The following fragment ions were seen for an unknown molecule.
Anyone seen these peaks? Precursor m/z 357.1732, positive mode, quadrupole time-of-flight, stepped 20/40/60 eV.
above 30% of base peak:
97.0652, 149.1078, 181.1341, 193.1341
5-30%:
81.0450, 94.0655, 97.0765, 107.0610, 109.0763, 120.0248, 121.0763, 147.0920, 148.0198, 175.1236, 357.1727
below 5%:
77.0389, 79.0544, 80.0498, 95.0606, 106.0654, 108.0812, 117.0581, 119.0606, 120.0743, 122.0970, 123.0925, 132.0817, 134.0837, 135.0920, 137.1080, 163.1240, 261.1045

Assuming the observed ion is [M+H]+, M is 357.1732 - 1.0073 = 356.1659 Da.
Of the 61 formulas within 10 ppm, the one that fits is C19H21FN4O2 (+3.0 ppm, RDBE 11).
Sub-formulas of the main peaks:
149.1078 C9H13N2+, loss of C10H9FN2O2
148.0198 C8H3FNO+, loss of C11H19N3O
109.0763 C6H9N2+, loss of C13H13FN2O2
97.0652 C6H9O+, loss of C13H13FN4O
94.0655 C6H8N+, loss of C13H14FN3O2
Fragment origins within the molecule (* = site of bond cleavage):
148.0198 *C(=O)c1ccc(F)c(C#N)c1
109.0763 *C(*)c1cnn(CC)c1
97.0652 *CC1CCCOC1*
With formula C19H21FN4O2, the structure that explains the spectrum is CCn1cc(C2OCCCC2CNC(=O)c2ccc(F)c(C#N)c2)cn1.
